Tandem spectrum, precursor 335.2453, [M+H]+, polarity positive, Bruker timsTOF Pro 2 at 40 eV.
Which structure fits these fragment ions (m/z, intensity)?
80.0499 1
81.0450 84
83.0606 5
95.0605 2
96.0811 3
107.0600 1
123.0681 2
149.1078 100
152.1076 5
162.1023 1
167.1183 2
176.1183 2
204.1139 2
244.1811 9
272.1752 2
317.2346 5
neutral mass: 334.2369
precursor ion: C18H31N4O2+
fragments: 317.2346 C18H29N4O+; 244.1811 C15H22N3+; 149.1078 C9H13N2+; 83.0606 C4H7N2+; 81.0450 C4H5N2+
neutral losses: H2O (water) to 317.2346
formula: C18H30N4O2
rdbe: 6
groups: amide, alcohol, tertiary amine, piperidine, pyrazole
smiles: C(C(=O)N(C)C)C1(O)CCCN(Cc2ccn(C3CCCC3)n2)C1
